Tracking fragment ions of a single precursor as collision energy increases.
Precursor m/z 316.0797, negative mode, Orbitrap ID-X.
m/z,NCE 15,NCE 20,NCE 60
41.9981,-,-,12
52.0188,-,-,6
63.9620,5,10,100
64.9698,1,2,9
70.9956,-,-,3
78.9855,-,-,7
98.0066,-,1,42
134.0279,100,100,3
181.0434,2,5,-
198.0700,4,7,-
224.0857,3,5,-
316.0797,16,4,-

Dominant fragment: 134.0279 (C4H8NO2S-) at low energy, 63.9620 (O2S-) at high energy.
Which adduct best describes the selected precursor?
[M-H]-
Label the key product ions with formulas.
134.0279 C4H8NO2S-; 98.0066 C4H4NS-; 63.9620 O2S-; 41.9981 CNO-
Formula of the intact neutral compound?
C12H19N3O3S2
Structure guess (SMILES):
C1CS(=O)(=O)CCN1C(=O)NC(CC)c1nc(C)cs1
